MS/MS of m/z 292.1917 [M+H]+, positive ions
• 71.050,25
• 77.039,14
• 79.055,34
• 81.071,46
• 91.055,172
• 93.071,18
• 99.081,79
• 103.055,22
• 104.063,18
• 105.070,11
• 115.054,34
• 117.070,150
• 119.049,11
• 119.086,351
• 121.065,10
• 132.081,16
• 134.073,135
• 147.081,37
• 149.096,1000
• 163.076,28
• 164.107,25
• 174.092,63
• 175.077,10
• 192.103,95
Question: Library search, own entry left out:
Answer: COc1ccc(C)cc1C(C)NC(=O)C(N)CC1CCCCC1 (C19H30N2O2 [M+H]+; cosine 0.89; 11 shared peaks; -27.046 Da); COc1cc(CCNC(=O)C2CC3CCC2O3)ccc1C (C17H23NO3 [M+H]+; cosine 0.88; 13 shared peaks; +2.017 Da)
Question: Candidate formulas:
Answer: C14H26FNO4 (-0.6 ppm), C10H25N7OS (+1.0 ppm), C17H25NO3 (+3.4 ppm), C11H26N5O2P (+6.9 ppm), C10H22FN7O2 (+8.7 ppm); 10 CHNOPSFCl formulas within 10 ppm
Question: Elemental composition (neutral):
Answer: C17H25NO3
Question: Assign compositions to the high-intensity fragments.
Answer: 149.096 C10H13O+, 119.086 C9H11+, 91.055 C7H7+
Question: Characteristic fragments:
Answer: 91.055 = benzyl/tropylium
Question: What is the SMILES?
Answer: c1(CCNC(=O)C2CCCOC2C)ccc(C)c(OC)c1
Question: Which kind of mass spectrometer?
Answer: Bruker timsTOF Pro 2
Question: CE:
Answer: 40 eV
